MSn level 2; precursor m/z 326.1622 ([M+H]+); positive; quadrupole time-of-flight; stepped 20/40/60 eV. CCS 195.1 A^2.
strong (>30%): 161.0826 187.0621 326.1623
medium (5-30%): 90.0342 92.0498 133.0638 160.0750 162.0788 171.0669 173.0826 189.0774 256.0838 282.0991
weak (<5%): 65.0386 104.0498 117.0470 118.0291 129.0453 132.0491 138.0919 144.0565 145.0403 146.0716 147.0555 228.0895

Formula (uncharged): C17H19N5O2
In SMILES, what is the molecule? CCC(CC)c1cc(C(=O)Nc2cccc(-n3cnnc3)c2)on1
Compound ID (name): 3-(pentan-3-yl)-N-[3-(4H-1,2,4-triazol-4-yl)phenyl]-1,2-oxazole-5-carboxamide
